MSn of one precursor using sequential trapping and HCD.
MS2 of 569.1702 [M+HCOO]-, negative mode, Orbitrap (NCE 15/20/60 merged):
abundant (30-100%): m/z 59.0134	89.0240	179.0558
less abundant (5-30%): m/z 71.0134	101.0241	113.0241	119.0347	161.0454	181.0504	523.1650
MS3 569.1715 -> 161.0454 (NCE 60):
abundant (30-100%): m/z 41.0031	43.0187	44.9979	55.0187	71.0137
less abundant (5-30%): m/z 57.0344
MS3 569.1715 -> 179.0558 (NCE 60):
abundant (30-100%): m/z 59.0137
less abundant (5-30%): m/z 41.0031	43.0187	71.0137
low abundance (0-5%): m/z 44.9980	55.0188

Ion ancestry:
C22H33O17- -(C16H24O12)-> C6H9O5-
C22H33O17- -(C16H22O11)-> C6H11O6-
{"formula": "C21H32O15", "class": "Terpene glycosides", "np_class": "Terpenoids > Monoterpenoids", "name": "Melittoside", "smiles": "OCC1=CC(O)C2(OC3OC(CO)C(O)C(O)C3O)C=COC(OC3OC(CO)C(O)C(O)C3O)C12"}
